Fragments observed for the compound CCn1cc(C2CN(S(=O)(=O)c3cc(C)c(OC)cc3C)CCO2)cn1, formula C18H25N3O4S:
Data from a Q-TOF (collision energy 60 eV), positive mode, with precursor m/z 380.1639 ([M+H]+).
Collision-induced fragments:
mz        Relative
===================
77.039    30
79.055    32
80.050    12
81.045    15
91.055    58
93.045    12
95.061    23
97.040    16
103.055   42
105.070   47
107.061   24
109.076   21
119.057   17
120.057   49
121.071   42
123.092   32
125.072   56
135.082   100
150.104   80
151.076   26
CCS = 192.0
